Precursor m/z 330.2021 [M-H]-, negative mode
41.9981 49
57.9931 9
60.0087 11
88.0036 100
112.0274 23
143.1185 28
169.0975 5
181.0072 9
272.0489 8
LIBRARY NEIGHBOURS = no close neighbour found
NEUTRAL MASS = 331.2107
FORMULA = C15H29N3O5
FRAGMENTS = 143.1185 C7H15N2O-; 112.0274 C4H4N2O2-; 88.0036 C2H2NO3-; 60.0087 CH2NO2-; 41.9981 CNO-
RDBE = 3
CLASS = Organooxygen compounds / Alcohols and polyols
SMILES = C(C)(C)(C)C(NC(=O)C(CC(C)C)C(O)C(=O)NO)C(=O)NC
NAME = Marimastat
INSTRUMENT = Orbitrap ID-X
COLLISION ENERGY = 60% (normalized)
